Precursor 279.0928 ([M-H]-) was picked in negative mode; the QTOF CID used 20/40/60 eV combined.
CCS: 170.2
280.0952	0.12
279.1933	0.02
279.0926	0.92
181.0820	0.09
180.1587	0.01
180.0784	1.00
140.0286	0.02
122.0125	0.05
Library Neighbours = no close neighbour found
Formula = C12H16N4O2S
Smiles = N1C(=O)CC(C(=O)Nc2nc(C3CC3)ns2)CC1C
